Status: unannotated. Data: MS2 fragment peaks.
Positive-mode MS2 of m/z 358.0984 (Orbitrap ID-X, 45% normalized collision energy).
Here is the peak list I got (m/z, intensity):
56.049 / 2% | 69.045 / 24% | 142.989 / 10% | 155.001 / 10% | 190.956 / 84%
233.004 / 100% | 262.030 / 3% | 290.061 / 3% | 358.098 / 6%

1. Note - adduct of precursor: [M+H]+
2. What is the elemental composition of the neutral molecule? C15H20ClN3O3S
3. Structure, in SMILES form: CCCOc1cc(S(=O)(=O)NCCCn2ccnc2)ccc1Cl
